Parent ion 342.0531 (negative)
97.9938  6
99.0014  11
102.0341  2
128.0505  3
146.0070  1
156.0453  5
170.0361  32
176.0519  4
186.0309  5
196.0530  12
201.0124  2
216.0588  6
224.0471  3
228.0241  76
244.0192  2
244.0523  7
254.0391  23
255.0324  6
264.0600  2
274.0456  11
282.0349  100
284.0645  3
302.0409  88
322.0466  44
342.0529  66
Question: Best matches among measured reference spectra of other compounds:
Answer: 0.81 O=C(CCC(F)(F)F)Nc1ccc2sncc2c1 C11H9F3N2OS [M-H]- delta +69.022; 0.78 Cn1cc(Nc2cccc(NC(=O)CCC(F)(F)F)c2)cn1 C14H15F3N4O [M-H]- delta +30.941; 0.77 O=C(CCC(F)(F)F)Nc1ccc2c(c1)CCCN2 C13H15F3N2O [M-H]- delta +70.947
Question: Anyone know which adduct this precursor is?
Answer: [M-H]-
Question: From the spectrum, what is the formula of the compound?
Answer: C14H12F3N3O2S
Question: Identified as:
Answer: N-(1,3-thiazol-2-yl)-4-(4,4,4-trifluorobutanamido)benzamide
Question: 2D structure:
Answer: O=C(CCC(F)(F)F)Nc1ccc(C(=O)Nc2nccs2)cc1
Question: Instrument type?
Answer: Bruker timsTOF Pro 2
Question: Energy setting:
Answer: 20/40/60 eV combined
Question: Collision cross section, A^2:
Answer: 177.4
